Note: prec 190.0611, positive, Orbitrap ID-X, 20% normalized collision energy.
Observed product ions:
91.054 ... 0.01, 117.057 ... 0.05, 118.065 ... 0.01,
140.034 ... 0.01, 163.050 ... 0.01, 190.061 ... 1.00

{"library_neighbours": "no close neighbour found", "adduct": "[M+H]+", "formula": "C9H7N3O2", "precursor_ion": "C9H8N3O2+", "groups": "carboxylic acid; pyridine; pyrazole", "name": "6-(1H-pyrazol-1-yl)nicotinic acid", "smiles": "O=C(O)c1ccc(-n2cccn2)nc1"}
